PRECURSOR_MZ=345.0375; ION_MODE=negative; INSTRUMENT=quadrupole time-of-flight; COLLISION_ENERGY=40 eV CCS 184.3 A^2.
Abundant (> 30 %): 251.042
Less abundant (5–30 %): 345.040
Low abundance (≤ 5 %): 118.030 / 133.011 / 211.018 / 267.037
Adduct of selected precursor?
[M-H]-
What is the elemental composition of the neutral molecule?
C16H14N2O3S2
State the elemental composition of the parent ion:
C16H13N2O3S2-
What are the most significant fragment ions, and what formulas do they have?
251.042 C15H9NOS-; 211.018 C8H7N2O3S-; 133.011 C8H5S-
Structure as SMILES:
CNS(=O)(=O)c1ccc(NC(=O)c2ccc3sccc3c2)cc1
What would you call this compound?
N-[4-(methylsulfamoyl)phenyl]-1-benzothiophene-5-carboxamide
